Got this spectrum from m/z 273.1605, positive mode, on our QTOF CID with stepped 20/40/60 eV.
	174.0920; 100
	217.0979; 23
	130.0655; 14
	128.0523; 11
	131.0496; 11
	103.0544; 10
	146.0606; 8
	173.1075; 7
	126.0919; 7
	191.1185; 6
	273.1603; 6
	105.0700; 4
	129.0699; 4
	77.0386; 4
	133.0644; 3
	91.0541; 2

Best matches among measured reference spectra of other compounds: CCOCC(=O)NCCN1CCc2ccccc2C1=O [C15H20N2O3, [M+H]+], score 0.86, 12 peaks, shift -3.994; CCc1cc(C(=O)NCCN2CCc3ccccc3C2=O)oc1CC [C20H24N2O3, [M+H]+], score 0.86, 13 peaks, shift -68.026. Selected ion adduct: [M+H]+. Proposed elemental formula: C16H20N2O2. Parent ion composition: C16H21N2O2+. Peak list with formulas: 217.0979 C12H13N2O2+; 174.0920 C11H12NO+; 131.0496 C9H7O+; 130.0655 C9H8N+; 103.0544 C8H7+. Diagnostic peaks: 77.0386 = phenyl. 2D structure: O=C(CC1CC1)NCCN1CCc2ccccc2C1=O.
